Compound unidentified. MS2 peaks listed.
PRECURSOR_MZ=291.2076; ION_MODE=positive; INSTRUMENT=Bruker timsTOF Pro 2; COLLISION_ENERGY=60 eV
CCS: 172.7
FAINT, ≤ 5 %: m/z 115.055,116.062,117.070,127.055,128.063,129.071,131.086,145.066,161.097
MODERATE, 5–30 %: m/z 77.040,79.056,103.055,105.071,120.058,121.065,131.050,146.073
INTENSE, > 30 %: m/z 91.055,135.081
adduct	[M+H]+
formula	C17H26N2O2
smiles	COc1ccc2c(c1)CCCN(C(C)C(=O)NC(C)C)C2
name	2-(7-methoxy-2,3,4,5-tetrahydro-1H-2-benzazepin-2-yl)-N-(propan-2-yl)propanamide
